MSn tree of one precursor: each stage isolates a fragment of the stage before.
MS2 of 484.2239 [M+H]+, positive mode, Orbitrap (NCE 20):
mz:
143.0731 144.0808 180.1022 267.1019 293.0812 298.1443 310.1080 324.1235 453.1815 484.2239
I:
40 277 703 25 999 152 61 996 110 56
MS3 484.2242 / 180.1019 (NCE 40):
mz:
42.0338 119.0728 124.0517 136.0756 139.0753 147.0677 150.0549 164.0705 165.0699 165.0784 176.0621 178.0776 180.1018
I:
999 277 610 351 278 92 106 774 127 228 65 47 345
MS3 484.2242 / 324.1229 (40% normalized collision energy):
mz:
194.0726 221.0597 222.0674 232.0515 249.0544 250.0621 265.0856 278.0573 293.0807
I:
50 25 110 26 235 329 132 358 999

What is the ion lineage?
C29H30N3O4+, minus C19H16N2O2 gives C10H14NO2+
C29H30N3O4+, minus C10H12N2 gives C19H18NO4+
1. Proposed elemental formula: C29H29N3O4
2. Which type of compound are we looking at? Organoheterocyclic compounds > Isoquinolines and derivatives > Isoquinolones and derivatives
3. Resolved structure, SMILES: COc1ccc(C2C(C(=O)NCCc3c[nH]c4ccccc34)c3ccccc3C(=O)N2C)cc1OC
